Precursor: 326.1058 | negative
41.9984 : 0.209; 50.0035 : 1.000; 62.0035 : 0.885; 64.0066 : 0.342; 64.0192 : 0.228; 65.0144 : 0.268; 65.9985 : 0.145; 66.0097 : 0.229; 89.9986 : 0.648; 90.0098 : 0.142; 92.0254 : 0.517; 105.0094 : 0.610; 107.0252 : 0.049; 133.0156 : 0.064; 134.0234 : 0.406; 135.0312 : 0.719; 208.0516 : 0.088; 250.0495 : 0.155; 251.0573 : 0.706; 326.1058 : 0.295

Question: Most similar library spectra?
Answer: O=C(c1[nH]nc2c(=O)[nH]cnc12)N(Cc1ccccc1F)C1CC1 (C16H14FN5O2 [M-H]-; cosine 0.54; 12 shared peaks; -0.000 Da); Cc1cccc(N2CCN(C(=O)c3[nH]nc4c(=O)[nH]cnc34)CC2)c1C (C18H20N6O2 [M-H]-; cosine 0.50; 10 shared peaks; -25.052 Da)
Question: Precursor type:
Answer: [M-H]-
Question: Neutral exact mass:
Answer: 327.1132
Question: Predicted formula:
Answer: C16H14FN5O2
Question: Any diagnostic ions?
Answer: 41.9984 = cyanate
Question: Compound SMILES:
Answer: O=C(c1[nH]nc2nc[nH]c(=O)c12)N(Cc1ccccc1F)C1CC1
Question: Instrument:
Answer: Orbitrap ID-X, MSn scans merged into one pseudo-MS2
Question: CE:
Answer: stepped or merged NCE 20/40/45/60
